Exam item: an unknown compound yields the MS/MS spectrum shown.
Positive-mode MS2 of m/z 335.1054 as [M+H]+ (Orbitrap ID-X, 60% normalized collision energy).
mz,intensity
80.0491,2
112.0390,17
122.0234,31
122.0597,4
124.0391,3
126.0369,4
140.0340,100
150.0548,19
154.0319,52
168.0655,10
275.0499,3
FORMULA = C16H18N2O4S
SMILES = CCOc1ncccc1C(=O)Nc1sc(C)c(C)c1C(=O)OC
NAME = methyl 2-{[(2-ethoxy-3-pyridinyl)carbonyl]amino}-4,5-dimethyl-3-thiophenecarboxylate
